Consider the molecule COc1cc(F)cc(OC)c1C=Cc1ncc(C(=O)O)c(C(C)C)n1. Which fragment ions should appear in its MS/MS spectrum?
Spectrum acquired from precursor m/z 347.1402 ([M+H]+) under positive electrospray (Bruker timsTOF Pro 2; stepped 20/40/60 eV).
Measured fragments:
(347.142,100) (C18H20FN2O4+)
(327.135,35) (C18H19N2O4+)
(312.111,10) (C17H16N2O4+)
(301.099,7) (C16H14FN2O3+)
(269.099,6)
(268.119,7) (C16H16N2O2+)
(267.114,6)
(94.066,6)
